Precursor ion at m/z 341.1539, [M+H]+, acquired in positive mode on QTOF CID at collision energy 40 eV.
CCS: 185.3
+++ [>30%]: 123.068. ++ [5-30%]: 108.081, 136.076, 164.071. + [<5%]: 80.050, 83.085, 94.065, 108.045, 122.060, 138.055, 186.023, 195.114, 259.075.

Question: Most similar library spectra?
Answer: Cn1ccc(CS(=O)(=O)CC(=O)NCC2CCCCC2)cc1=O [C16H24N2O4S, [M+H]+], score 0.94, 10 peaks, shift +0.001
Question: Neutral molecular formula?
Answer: C16H24N2O4S
Question: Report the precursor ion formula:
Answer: C16H25N2O4S+
Question: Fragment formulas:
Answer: 259.075 C10H15N2O4S+, 136.076 C8H10NO+, 123.068 C7H9NO+, 108.081 C7H10N+
Question: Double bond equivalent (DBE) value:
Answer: 6
Question: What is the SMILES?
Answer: c1c(CS(=O)(=O)CC(=O)N(C)C2CCCCC2)ccn(C)c1=O
